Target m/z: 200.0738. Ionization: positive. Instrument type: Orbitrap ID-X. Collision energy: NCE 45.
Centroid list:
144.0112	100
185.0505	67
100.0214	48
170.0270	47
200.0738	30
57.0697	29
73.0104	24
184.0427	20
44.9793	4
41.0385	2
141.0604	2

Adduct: [M+H]+
Fragments: 185.0505 C8H11NO2S+; 170.0270 C7H8NO2S+; 144.0112 C5H6NO2S+; 100.0214 C4H6NS+; 57.0697 C4H9+
Formula: C9H13NO2S
Smiles: Cc1nc(C(C)(C)C)sc1C(=O)O
